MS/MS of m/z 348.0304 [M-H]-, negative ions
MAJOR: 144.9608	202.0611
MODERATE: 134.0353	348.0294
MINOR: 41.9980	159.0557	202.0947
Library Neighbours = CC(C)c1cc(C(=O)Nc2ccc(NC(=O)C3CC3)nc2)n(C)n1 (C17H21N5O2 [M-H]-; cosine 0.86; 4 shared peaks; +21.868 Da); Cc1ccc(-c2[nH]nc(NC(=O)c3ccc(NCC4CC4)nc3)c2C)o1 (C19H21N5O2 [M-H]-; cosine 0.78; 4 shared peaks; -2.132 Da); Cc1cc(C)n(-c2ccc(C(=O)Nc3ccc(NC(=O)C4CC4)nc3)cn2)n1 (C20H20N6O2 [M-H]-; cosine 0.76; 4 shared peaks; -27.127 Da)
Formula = C16H13Cl2N3O2
Fragments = 202.0611 C10H8N3O2-; 144.9608 C6H3Cl2-; 134.0353 C6H4N3O-; 41.9980 CNO-
Diagnostic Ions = 41.9980 = cyanate
Class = Benzenoids > Benzene and substituted derivatives > Benzoic acids and derivatives
Smiles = O=C(Nc1ccnc(NC(=O)C2CC2)c1)c1c(Cl)cccc1Cl
Instrument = Orbitrap ID-X
Collision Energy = stepped or merged NCE 20/30/60
